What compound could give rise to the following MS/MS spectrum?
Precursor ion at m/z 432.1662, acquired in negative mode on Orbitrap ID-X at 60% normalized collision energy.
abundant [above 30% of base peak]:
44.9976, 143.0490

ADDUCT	[M+HCOO]-
NEUTRAL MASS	387.1682
PRECURSOR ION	C22H26NO8-
FORMULA	C21H25NO6
CLASS	Organoheterocyclic compounds > Pyranodioxins
GROUPS	amide; alcohol; benzene ring
SMILES	CC(=O)NC1C(Oc2cccc3ccccc23)OC2COC(C)(C)OC2C1O
